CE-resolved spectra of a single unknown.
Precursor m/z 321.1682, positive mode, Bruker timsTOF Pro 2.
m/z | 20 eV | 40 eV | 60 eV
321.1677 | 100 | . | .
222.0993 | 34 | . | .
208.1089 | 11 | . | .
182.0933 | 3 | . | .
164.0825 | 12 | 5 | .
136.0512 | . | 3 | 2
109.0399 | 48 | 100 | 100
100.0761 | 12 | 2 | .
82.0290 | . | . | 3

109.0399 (C5H5N2O+) becomes the base peak at high energy, while 321.1677 (C14H21N6O3+) holds that role at low energy.
1. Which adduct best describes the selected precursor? [M+H]+
2. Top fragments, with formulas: 208.1089 C10H14N3O2+; 164.0825 C8H10N3O+; 109.0399 C5H5N2O+; 100.0761 C5H10NO+
3. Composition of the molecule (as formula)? C14H20N6O3
4. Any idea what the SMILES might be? CCn1c(C2CC(OC)CN2C(=O)c2cnn(C)c2)n[nH]c1=O
